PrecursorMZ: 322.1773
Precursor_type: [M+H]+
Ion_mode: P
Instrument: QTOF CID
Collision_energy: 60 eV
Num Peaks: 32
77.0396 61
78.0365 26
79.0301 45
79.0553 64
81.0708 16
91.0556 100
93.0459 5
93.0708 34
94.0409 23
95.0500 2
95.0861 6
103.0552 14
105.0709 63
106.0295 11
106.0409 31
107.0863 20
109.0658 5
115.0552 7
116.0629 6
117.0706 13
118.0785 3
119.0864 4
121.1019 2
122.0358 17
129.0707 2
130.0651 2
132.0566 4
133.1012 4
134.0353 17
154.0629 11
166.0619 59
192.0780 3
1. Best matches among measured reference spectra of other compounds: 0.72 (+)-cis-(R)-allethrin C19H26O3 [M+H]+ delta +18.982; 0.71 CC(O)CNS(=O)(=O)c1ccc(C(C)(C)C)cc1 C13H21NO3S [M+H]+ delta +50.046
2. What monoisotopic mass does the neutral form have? 321.1689
3. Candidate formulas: C9H20F5N7 (0.0 ppm), C17H19N7 (-0.5 ppm), C16H23N3O4 (+3.6 ppm), C11H24ClN7O2 (+6.3 ppm), C13H24F5NO2 (-8.4 ppm); 28 CHNOPSFCl formulas within 10 ppm
4. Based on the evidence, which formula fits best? C16H23N3O4
5. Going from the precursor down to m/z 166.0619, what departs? C9H16O2
6. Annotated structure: COC(=O)c1ccc(NCC2CCC3(CCOCC3)C2O)nn1
